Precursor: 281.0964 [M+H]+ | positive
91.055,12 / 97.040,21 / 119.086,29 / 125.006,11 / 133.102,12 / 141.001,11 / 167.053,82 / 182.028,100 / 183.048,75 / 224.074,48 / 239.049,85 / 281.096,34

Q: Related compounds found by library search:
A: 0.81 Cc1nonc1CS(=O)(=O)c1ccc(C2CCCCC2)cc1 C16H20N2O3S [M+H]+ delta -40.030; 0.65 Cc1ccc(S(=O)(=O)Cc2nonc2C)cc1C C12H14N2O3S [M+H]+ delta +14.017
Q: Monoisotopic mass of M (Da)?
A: 280.0882
Q: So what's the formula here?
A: C13H16N2O3S
Q: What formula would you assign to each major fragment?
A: 239.049 C10H11N2O3S+; 183.048 C9H11O2S+; 167.053 C9H11OS+; 141.001 C6H5O2S+; 125.006 C6H5OS+; 119.086 C9H11+; 97.040 C4H5N2O+; 91.055 C7H7+
Q: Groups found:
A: sulfone, benzene ring
Q: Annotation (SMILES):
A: c1(C)nonc1CS(=O)(=O)c1ccc(C(C)C)cc1
Q: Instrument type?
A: Bruker timsTOF Pro 2
Q: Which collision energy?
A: 20 eV
Q: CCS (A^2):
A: 166.2
